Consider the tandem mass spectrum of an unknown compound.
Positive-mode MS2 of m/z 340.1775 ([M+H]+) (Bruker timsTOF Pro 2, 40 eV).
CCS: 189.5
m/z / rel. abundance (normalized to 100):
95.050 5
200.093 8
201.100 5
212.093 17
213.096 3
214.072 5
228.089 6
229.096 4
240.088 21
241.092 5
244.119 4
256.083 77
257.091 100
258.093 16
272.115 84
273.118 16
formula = C18H21N5O2
smiles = COc1ccc(Nc2ncnc3c2ncn3C)cc1OC1CCCC1
name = N-[3-(cyclopentyloxy)-4-methoxyphenyl]-9-methyl-9H-purin-6-amine
